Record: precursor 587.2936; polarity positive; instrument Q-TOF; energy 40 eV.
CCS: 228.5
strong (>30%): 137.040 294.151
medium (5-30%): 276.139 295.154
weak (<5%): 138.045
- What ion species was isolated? [2M+H]+
- State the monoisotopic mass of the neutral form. 293.1427
- Formula: C16H20FNO3
- What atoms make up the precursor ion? C32H41F2N2O6+
- What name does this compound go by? 2-[1-(2-fluoro-4-methylbenzoyl)azepan-4-yl]acetic acid
- Inferred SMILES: Cc1ccc(C(=O)N2CCCC(CC(=O)O)CC2)c(F)c1
